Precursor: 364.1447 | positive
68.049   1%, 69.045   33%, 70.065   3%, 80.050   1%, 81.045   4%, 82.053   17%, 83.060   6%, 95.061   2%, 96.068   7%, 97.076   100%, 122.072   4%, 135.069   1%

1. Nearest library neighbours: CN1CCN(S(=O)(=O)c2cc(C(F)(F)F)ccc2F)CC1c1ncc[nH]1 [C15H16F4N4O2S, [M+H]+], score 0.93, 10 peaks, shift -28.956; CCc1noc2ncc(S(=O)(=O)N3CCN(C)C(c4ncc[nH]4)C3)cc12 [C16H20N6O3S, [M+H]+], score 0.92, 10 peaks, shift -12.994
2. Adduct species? [M+H]+
3. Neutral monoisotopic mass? 363.1365
4. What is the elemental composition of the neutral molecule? C16H21N5O3S
5. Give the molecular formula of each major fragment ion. 97.076 C5H9N2+; 96.068 C5H8N2+; 83.060 C4H7N2+; 82.053 C4H6N2+; 69.045 C3H5N2+
6. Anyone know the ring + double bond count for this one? 9
7. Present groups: amide; tertiary amine; sulfonamide; benzene ring; piperazine; imidazole
8. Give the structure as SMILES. CNC(=O)c1ccc(S(=O)(=O)N2CCN(C)C(c3ncc[nH]3)C2)cc1
9. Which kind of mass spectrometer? Bruker timsTOF Pro 2
10. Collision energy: 60 eV
11. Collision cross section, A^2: 187.1
